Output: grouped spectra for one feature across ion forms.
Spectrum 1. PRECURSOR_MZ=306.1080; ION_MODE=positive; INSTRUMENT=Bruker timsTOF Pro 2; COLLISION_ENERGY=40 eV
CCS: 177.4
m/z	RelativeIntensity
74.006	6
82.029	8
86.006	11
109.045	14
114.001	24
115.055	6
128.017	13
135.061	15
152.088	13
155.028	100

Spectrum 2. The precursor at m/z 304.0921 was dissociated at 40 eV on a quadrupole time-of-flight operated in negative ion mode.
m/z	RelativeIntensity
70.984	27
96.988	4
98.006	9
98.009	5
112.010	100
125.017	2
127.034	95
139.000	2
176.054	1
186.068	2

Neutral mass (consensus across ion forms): 305.1007 from 306.1080 as [M+H]+; 305.0994 from 304.0921 as [M-H]-
- Molecular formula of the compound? C15H16FN3OS
- Which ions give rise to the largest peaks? from the [M-H]- precursor, 127.034 C5H7N2S-; 112.010 C4H4N2S-; 98.006 C4H4NS-
- Deduced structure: Fc1cccc(C2CC2NC(=O)c2c(C)nsc2NC)c1
